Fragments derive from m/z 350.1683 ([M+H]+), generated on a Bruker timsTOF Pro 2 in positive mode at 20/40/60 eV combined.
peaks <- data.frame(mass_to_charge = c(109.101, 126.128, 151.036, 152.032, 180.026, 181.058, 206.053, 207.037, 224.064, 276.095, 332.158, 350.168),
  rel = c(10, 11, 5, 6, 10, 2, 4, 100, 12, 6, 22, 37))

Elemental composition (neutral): C18H21F2N3O2
Translate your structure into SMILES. CC1(C)CC(NC(=O)c2c[nH]nc2-c2c(F)cccc2F)C(C)(C)O1
